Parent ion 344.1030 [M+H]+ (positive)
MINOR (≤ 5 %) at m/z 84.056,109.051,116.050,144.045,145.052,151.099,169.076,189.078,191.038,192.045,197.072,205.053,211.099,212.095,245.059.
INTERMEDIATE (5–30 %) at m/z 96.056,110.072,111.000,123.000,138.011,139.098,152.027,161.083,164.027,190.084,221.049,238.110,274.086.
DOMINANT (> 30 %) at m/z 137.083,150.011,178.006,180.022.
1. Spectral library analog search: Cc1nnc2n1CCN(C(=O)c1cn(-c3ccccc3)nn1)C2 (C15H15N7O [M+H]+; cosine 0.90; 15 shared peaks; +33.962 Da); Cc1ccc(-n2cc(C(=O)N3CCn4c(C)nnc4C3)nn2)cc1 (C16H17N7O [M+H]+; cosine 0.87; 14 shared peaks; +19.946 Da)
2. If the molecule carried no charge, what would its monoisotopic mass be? 343.0948
3. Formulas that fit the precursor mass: C10H11F2N9O3 (+1.3 ppm), C15H14ClN7O (+2.6 ppm), C11H19ClFN3O6 (+3.2 ppm); 84 CHNOPSFCl formulas within 10 ppm
4. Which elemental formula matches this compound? C15H14ClN7O
5. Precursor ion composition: C15H15ClN7O+
6. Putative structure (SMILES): Cc1nnc2n1CCN(C(=O)c1cn(-c3ccccc3Cl)nn1)C2
7. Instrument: Bruker timsTOF Pro 2
8. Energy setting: 40 eV
9. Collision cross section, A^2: 185.4
